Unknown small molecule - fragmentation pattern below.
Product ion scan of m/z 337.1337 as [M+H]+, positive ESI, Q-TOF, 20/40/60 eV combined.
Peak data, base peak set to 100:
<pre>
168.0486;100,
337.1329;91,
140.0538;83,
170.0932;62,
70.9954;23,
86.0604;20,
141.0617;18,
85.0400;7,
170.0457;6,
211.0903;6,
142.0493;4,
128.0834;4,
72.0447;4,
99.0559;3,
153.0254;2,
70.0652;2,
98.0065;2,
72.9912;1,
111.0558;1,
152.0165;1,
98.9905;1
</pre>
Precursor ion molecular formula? C15H21N4O3S+. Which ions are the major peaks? 170.0932 C7H12N3O2+; 168.0486 C8H10NOS+; 140.0538 C7H10NS+. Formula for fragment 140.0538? C7H10NS+. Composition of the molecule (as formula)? C15H20N4O3S. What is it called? 1-[2-(5-methyl-1,3,4-oxadiazol-2-yl)morpholin-4-yl]-2-[2-(propan-2-yl)-1,3-thiazol-4-yl]ethan-1-one. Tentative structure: Cc1nnc(C2CN(C(=O)Cc3csc(C(C)C)n3)CCO2)o1.
